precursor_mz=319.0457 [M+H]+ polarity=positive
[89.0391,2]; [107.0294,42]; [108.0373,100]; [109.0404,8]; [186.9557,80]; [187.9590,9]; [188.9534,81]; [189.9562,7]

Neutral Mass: 318.0379
Formula: C12H16BrFN2O2
Precursor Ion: C12H17BrFN2O2+
Smiles: c1c(Br)ccc(F)c1CN(CCO)CC(=O)NC
Instrument: Bruker timsTOF Pro 2
Collision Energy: 60 eV
Ccs: 160.9
